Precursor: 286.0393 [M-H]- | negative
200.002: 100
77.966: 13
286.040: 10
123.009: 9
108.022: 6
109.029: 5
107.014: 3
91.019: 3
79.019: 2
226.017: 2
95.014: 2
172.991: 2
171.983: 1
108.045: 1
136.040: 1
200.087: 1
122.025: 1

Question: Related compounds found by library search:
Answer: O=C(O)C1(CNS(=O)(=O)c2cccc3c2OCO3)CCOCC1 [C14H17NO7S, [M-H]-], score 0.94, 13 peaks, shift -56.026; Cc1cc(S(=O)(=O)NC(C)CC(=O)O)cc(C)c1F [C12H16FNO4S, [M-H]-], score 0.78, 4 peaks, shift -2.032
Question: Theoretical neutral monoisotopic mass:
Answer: 287.0464
Question: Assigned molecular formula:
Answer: C11H13NO6S
Question: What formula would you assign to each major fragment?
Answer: 200.002 C7H6NO4S-; 108.022 C6H4O2-; 77.966 NO2S-
Question: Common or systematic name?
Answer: 3-(1,3-dioxaindane-4-sulfonamido)butanoic acid
Question: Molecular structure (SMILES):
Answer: CC(CC(=O)O)NS(=O)(=O)c1cccc2c1OCO2
Question: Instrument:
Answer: Bruker timsTOF Pro 2
Question: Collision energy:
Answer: stepped 20/40/60 eV
Question: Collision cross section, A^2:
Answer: 155.7
